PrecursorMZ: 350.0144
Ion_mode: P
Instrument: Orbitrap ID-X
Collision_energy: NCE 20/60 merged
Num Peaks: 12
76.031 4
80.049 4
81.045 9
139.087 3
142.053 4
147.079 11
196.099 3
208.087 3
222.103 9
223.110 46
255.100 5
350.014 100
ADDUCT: [M+H]+
NEUTRAL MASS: 349.0076
PRECURSOR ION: C14H13IN3+
FRAGMENTS: 223.110 C14H13N3+, 222.103 C14H12N3+, 208.087 C13H10N3+, 147.079 C8H9N3+, 76.031 C6H4+
FORMULA: C14H12IN3
GROUPS: benzene ring; pyrazole; pyrimidine
SMILES: c1c(-c2ccc(I)cc2)nn2c(C)cc(C)nc12
